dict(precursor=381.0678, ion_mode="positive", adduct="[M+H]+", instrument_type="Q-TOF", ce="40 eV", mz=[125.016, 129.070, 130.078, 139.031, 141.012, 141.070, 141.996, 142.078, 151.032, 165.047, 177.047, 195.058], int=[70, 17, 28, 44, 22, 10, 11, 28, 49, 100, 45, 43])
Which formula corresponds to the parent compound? C17H17ClN2O4S. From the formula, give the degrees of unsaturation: 10. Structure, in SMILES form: O=C(O)c1csc(CNC(=O)C2(c3cccc(Cl)c3)CCOCC2)n1.
